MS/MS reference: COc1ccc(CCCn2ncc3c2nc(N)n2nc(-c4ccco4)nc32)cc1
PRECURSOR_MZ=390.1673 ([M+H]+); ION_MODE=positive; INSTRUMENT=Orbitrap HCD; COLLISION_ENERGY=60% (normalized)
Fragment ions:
msms = {81.044: 3.6, 91.054: (11.4, "C7H7+"), 93.070: (2.6, "C7H9+"), 95.049: (2.0, "C6H7O+"), 109.039: 8.4, 109.064: (3.9, "C7H9O+"), 121.065: (100.0, "C8H9O+"), 133.065: (5.8, "C9H9O+"), 134.046: 11.8, 134.072: 4.0, 149.096: (3.4, "C10H13O+"), 161.057: 8.7, 187.073: (2.6, "C8H7N6+"), 214.084: (3.1, "C9H8N7+"), 241.071: 8.2, 242.079: (20.6, "C10H8N7O+"), 254.079: (16.5, "C11H8N7O+")}
